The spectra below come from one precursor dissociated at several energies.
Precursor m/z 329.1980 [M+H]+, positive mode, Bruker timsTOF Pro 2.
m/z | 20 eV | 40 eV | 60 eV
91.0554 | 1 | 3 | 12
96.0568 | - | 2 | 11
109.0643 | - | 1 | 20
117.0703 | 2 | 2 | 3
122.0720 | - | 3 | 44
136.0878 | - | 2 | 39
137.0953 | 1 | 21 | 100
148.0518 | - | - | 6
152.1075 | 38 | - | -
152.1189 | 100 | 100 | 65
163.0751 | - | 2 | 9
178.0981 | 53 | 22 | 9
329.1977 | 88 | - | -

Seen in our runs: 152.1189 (C8H14N3+) tops the low-energy scan, 137.0953 (C9H13O+) tops the high-energy scan.
FORMULA: C18H24N4O2
SMILES: CC(C)(C)c1ccc(NC(=O)NC(CO)Cc2ccccc2)nn1
NAME: 3-(6-tert-butylpyridazin-3-yl)-1-[(2S)-1-hydroxy-3-phenylpropan-2-yl]urea
